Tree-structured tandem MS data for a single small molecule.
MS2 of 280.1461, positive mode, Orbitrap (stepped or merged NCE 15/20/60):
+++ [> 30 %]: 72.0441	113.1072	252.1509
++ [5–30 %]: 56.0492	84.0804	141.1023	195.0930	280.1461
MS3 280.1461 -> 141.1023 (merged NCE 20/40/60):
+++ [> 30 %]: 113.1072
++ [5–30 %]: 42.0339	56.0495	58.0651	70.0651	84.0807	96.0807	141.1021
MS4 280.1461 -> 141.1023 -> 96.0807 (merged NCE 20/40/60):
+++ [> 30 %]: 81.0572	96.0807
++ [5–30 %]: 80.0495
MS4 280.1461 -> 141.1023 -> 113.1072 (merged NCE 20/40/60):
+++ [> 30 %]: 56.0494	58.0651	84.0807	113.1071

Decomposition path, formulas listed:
C14H19FN3O2+ -(C7H6FNO)-> C7H13N2O+ -(CH3NO)-> C6H10N+
C14H19FN3O2+ -(C7H6FNO)-> C7H13N2O+ -(CO)-> C6H13N2+
1. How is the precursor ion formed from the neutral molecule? [M+H]+
2. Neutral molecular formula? C14H18FN3O2
3. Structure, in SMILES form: CCC1C(=O)NCCN1CC(=O)Nc1cccc(F)c1
